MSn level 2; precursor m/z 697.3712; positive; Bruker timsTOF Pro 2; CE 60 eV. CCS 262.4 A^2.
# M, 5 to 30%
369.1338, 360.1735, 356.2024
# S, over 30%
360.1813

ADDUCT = [2M+Na]+
FORMULA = C19H23N5O
